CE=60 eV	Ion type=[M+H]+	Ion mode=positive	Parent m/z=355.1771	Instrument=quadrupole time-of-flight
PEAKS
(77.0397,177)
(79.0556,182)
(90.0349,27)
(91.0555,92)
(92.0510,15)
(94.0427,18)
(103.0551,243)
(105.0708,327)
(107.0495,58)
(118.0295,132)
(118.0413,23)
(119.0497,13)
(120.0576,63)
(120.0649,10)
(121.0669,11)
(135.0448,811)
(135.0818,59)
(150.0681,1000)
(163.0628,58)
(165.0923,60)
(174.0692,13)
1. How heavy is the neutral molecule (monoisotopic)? 354.1692
2. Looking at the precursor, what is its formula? C19H23N4O3+
3. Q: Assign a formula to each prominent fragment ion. 165.0923 C10H13O2+, 135.0448 C8H7O2+, 120.0576 C6H6N3+, 105.0708 C8H9+, 103.0551 C8H7+, 91.0555 C7H7+, 79.0556 C6H7+, 77.0397 C6H5+
4. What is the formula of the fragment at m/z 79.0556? C6H7+
5. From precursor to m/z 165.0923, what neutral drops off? C9H10N4O
6. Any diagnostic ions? 91.0555 = benzyl/tropylium, 77.0397 = phenyl
7. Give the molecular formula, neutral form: C19H22N4O3
8. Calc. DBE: 11
9. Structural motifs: amide; methoxy; benzene ring
10. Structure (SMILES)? CCn1nnc2cc(C(=O)NC(C)c3cc(OC)ccc3OC)ccc21
